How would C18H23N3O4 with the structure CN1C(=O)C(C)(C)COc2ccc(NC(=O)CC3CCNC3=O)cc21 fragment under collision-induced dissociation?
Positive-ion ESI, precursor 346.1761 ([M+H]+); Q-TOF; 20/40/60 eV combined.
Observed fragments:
STRONG (>30%): 126.0558 [C6H8NO2+] / 151.0873 [C8H11N2O+] / 221.1293 [C12H17N2O2+]
MEDIUM (5-30%): 98.0607 [C5H8NO+] / 135.0564 [C7H7N2O+] / 136.0640 [C7H8N2O+] / 276.1354 [C14H18N3O3+] / 328.1665 [C18H22N3O3+] / 346.1777 [C18H24N3O4+]
WEAK (<5%): 123.0920 [C7H11N2+] / 203.1184 [C12H15N2O+] / 244.1084 [C13H14N3O2+] / 258.1245 [C14H16N3O2+]
